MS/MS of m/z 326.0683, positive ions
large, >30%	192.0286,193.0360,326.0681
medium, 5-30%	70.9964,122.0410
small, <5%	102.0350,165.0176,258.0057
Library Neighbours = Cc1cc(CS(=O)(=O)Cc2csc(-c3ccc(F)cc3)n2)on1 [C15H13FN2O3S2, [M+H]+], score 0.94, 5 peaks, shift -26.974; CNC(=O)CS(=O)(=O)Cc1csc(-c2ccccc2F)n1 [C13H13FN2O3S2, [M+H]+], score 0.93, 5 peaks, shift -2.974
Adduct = [M+H]+
Neutral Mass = 325.0606
Formula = C15H16FNO2S2
Smiles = O=S(=O)(Cc1csc(-c2ccccc2F)n1)C1CCCC1
Instrument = Bruker timsTOF Pro 2
Collision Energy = stepped 20/40/60 eV
Ccs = 170.4
